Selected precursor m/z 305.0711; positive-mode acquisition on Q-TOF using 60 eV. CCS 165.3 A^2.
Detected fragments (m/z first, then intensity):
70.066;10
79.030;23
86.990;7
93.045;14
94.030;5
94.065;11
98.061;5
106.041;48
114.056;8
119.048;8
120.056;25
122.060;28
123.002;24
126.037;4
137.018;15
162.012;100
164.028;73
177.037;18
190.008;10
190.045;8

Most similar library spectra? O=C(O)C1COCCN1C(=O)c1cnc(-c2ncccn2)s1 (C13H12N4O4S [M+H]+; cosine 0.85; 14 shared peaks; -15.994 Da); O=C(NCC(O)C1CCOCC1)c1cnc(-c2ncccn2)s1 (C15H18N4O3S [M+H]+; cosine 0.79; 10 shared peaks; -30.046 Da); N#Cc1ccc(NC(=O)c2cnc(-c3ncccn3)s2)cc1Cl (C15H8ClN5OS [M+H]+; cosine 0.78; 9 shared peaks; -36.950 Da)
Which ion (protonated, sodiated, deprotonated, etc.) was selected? [M+H]+
Proposed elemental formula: C13H12N4O3S
Which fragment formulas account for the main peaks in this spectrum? 164.028 C7H6N3S+, 162.012 C7H4N3S+, 123.002 C5H3N2S+
What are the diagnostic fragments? 70.066 = pyrrolinium (proline/pyrrolidine immonium)
Substructure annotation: carboxylic acid, amide, pyrrolidine, thiazole, pyrimidine
What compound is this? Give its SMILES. O=C(O)C1CCCN1C(=O)c1cnc(-c2ncccn2)s1
